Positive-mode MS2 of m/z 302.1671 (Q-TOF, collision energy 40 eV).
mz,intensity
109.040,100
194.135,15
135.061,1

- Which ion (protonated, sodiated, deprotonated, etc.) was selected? [M+H]+
- Which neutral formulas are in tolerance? C17H20FN3O (+2.6 ppm), C12H26F2NO3P (-6.7 ppm), C12H23N5O2S (+8.6 ppm), C11H25ClFN3O3 (+9.9 ppm); 20 CHNOPSFCl formulas within 10 ppm
- From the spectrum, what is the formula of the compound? C17H20FN3O
- Which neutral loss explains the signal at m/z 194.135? C5H4N2O
- Present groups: amide; benzene ring; piperidine; pyrazole; aryl fluoride
- Candidate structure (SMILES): Cc1cc(C(=O)N2CCC(Cc3cccc(F)c3)CC2)[nH]n1
